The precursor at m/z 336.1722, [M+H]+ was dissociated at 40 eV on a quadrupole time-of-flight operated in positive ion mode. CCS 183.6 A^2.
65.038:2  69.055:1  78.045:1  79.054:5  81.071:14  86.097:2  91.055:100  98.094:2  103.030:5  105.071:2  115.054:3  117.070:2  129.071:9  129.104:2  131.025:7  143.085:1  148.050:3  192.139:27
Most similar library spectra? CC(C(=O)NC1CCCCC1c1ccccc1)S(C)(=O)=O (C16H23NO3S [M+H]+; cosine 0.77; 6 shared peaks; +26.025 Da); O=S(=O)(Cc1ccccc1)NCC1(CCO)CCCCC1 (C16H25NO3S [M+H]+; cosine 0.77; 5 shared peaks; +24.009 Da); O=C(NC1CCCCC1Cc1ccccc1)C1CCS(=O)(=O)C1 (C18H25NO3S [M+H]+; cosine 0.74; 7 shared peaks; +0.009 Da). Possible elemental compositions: C12H26ClN7S (-2.9 ppm), C20H21N3O2 (+4.6 ppm), C12H22F5N3O2 (+5.1 ppm), C12H20F3N7O (-9.6 ppm); 35 CHNOPSFCl formulas within 10 ppm. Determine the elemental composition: C20H21N3O2. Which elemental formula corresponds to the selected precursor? C20H22N3O2+. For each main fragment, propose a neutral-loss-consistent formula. 192.139 C12H18NO+, 131.025 C7H3N2O+, 103.030 C6H3N2+, 91.055 C7H7+, 81.071 C6H9+, 79.054 C6H7+. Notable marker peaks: 91.055 = benzyl/tropylium. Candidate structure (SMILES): N#Cc1ccc(C(=O)N(Cc2ccccc2)CC2(O)CCCC2)nc1.
